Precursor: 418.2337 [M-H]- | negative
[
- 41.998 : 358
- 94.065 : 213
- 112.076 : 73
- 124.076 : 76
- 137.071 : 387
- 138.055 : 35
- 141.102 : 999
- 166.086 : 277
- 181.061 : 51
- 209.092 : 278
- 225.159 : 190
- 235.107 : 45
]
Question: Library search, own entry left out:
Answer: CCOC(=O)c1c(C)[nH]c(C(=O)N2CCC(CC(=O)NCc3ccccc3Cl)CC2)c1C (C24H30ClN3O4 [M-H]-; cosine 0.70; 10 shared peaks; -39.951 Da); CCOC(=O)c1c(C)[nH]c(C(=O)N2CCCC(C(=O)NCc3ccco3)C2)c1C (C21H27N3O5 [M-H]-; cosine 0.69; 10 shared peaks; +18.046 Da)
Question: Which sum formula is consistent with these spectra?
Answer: C22H33N3O5
Question: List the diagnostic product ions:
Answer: 41.998 = cyanate
Question: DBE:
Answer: 8
Question: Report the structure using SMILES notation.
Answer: CCOC(=O)c1c(C)[nH]c(C(=O)N2CCC(CC(=O)NCC3CCCO3)CC2)c1C
Question: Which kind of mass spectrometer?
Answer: Orbitrap ID-X
Question: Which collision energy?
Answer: NCE 60
